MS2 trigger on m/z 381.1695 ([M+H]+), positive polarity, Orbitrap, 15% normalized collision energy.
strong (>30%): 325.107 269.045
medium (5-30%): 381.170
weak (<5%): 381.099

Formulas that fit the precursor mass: C23H24O5 (-0.4 ppm), C15H28N2O7S (+1.3 ppm), C16H30ClN2O4P (-2.5 ppm), C12H27ClF2N4O5 (-4.2 ppm); 49 CHNOPSFCl formulas within 5 ppm. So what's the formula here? C23H24O5. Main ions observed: 325.107 C19H17O5+, 269.045 C15H9O5+. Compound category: Organoheterocyclic compounds / Benzopyrans. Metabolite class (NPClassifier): Shikimates and Phenylpropanoids / Xanthones. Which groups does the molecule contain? phenol, benzene ring, prenyl. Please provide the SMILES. c1cc(O)c2oc3c(CC=C(C)C)c(O)c(CC=C(C)C)c(O)c3c(=O)c2c1. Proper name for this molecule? 8-Desoxygartanin.
